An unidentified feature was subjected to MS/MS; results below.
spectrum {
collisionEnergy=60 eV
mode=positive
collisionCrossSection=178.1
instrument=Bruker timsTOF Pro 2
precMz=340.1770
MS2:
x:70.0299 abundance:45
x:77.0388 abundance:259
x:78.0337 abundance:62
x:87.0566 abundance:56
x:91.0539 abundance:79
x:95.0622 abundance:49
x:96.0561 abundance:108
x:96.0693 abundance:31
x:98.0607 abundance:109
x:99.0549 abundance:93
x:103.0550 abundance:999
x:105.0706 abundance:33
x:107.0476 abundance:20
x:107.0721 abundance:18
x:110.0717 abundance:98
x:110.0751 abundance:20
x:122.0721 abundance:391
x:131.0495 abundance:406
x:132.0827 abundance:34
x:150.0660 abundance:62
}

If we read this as [M+H]+, the neutral should be 340.1770 - 1.0073 = 339.1697 Da.
Formula: C18H21N5O2, +0.6 ppm, RDBE 11 (one of 31 candidates at 10 ppm).
Given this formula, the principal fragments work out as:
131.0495 C9H7O+, loss of C9H15N5O
122.0721 C6H8N3+, loss of C12H14N2O2
110.0717 C5H8N3+, loss of C13H14N2O2
103.0550 C8H7+, loss of C10H15N5O2
98.0607 C5H8NO+, loss of C13H14N4O
96.0561 C4H6N3+, loss of C14H16N2O2
77.0388 C6H5+, loss of C12H17N5O2; phenyl
Substructures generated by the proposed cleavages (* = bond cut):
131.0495 *C(=O)CC(*)c1ccccc1
122.0721 *C1CCc2nncn2C1
110.0717 *CCc1nncn1C*
103.0550 *CC(*)c1ccccc1
Conclusion: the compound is O=C1CC(c2ccccc2)N(C(=O)C2CCc3nncn3C2)CCN1, formula C18H21N5O2.
Configuration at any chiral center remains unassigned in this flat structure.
